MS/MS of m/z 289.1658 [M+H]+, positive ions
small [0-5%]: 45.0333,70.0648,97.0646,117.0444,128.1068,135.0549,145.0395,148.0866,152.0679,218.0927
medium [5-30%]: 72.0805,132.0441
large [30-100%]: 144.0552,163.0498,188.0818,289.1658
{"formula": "C15H20N4O2", "smiles": "CC1COCCN1CCNC(=O)c1cn2ccccc2n1", "instrument": "Orbitrap ID-X", "collision_energy": "merged NCE 20/30/60"}
